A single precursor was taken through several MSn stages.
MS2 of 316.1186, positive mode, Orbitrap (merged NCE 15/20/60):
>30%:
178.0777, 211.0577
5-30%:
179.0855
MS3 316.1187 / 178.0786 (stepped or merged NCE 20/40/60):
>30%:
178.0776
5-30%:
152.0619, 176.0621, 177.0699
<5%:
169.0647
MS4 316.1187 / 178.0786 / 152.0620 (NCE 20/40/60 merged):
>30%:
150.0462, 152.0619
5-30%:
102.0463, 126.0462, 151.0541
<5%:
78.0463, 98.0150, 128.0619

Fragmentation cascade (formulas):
C18H22NS2+, minus C4H12NS2 gives C14H10+, minus C2H2 gives C12H8+
Identify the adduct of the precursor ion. [M+H]+. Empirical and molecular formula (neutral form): C18H21NS2. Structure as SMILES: CN(C)CCSC1c2ccccc2CSc2ccccc21.
